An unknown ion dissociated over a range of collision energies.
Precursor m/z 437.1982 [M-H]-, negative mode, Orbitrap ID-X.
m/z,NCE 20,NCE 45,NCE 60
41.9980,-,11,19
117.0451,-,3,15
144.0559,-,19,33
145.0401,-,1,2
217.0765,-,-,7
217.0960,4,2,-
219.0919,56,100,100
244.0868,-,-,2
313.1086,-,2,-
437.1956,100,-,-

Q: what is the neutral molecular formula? C27H26N4O2
Proposed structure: COCCn1cc(C(=O)NC(Cc2ccccc2)c2nc3ccccc3[nH]2)c2ccccc21
